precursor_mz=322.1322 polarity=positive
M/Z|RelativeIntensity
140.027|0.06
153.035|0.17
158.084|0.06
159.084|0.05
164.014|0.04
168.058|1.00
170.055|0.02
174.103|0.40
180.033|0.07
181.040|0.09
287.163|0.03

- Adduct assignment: [M+H]+
- Formula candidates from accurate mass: C11H23ClF3N3S (-1.3 ppm), C7H22ClFN7O2P (+1.3 ppm), C12H21FN3O4P (-1.4 ppm), C16H20ClN3O2 (+1.6 ppm), C12H24N3O3PS (-8.3 ppm); 45 CHNOPSFCl formulas within 10 ppm
- From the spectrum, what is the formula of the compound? C16H20ClN3O2
- Assign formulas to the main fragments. 181.040 C11H5N2O+, 180.033 C8H7ClN3+, 174.103 C10H12N3+, 168.058 C9H11ClN+, 140.027 C7H7ClN+
- Structural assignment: CCc1ccc(NCc2noc(C3CCOCC3)n2)cc1Cl
- Which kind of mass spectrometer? Bruker timsTOF Pro 2
- Collision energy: 40 eV
- CCS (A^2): 184.3
